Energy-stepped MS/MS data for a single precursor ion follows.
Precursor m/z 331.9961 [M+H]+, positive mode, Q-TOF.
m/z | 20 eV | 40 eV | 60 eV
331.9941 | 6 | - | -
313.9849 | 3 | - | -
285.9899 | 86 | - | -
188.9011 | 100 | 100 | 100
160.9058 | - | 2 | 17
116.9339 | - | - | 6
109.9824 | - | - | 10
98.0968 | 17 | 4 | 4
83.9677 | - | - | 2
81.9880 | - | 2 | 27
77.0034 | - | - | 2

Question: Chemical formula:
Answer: C12H14BrNO3S
Question: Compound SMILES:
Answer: CC1CCCN(C(=O)c2sccc2Br)C1C(=O)O
